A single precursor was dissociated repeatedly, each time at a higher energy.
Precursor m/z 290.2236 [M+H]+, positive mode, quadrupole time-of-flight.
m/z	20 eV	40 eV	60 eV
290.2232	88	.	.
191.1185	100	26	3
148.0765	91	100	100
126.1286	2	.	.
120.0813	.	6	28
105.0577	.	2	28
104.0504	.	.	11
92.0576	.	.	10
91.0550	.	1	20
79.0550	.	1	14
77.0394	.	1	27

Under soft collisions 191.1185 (C11H15N2O+) leads; under hard collisions 148.0765 (C9H10NO+) leads.
Question: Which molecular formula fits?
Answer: C17H27N3O
Question: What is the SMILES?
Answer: c1(N(C)C)ccc(C(=O)NCCN2CCC(C)CC2)cc1
